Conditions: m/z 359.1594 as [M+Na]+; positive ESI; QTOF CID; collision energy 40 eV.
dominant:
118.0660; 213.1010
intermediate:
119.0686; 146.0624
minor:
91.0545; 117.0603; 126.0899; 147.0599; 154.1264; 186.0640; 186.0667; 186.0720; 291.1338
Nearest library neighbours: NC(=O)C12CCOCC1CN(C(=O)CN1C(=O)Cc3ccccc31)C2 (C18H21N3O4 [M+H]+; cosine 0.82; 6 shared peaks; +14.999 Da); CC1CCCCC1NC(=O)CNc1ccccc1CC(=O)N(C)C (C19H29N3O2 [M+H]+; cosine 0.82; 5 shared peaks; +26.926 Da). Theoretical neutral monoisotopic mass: 336.1699. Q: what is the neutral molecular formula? C18H20N6O. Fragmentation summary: 146.0624 C9H8NO+; 118.0660 C8H8N+. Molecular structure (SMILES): c1(CNc2ccccc2CC(=O)N(C)C)nnnn1-c1ccccc1.
